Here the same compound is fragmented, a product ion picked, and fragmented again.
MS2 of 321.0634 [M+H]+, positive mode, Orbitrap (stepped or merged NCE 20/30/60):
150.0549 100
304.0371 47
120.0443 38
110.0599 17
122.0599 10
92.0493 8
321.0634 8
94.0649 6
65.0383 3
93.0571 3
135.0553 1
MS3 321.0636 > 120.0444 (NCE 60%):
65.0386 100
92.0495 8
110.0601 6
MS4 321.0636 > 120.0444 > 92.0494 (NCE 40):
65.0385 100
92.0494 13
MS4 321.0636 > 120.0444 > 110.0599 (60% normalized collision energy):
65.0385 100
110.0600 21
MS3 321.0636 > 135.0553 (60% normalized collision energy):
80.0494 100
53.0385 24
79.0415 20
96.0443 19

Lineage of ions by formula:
C15H14ClN2O4+ -(C8H8ClNO3)-> C7H6NO+ -(CO)-> C6H6N+
1. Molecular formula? C15H13ClN2O4
2. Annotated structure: C(Oc1ccc(Cl)cc1C(N)=O)c1ncccc1C(=O)OC
